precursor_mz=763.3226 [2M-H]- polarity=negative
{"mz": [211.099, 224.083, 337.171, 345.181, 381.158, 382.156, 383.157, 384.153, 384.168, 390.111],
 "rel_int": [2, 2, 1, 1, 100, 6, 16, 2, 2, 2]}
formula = C19H27ClN2O4
fragments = 381.158 C19H26ClN2O4-
instrument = Bruker timsTOF Pro 2
collision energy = 40 eV
ccs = 267.9
